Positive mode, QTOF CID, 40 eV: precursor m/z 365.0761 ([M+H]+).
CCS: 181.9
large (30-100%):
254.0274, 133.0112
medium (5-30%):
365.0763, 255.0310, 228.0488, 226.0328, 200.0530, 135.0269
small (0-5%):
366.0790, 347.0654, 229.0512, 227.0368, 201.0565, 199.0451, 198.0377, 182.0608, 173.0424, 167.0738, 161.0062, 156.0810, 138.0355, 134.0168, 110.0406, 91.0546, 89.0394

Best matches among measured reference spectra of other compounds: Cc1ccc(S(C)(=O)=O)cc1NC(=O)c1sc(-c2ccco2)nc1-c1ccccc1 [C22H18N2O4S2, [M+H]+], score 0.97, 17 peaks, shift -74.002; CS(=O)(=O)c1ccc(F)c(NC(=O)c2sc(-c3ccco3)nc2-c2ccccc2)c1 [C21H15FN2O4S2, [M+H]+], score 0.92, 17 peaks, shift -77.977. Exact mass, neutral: 364.0682. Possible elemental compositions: C20H13FN2O2S (+1.8 ppm), C11H14ClFN6O5 (-2.7 ppm), C8H19F2N6O2PS2 (-7.8 ppm); 156 CHNOPSFCl formulas within 10 ppm. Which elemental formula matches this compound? C20H13FN2O2S. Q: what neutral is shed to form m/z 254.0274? C6H6FN. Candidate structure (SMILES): c1ccc(F)c(NC(=O)c2sc(-c3ccco3)nc2-c2ccccc2)c1.
